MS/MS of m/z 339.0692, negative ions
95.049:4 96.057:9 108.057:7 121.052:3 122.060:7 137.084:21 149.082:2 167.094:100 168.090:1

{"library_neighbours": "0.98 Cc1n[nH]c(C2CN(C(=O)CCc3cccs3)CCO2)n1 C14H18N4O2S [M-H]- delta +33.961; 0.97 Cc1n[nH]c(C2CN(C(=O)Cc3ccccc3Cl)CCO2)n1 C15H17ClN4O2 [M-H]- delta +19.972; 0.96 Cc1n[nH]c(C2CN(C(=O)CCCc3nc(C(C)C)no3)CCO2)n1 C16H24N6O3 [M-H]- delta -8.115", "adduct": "[M-H]-", "candidate_formulas": "C14H17ClN4O2S (+1.2 ppm), C20H9FN4O (+1.3 ppm), C8H17F4N4O2PS (+5.5 ppm), C9H19F2O9P (+8.8 ppm), C14H22ClFO2S2 (+9.1 ppm); 108 CHNOPSFCl formulas within 10 ppm", "formula": "C14H17ClN4O2S", "fragments": "167.094 C7H11N4O-; 137.084 C6H9N4-; 122.060 C7H8NO-; 108.057 C5H6N3-; 96.057 C4H6N3-", "smiles": "Cc1n[nH]c(C2CN(C(=O)CCc3ccc(Cl)s3)CCO2)n1", "instrument": "Bruker timsTOF Pro 2", "collision_energy": "40 eV", "ccs": "177.6"}
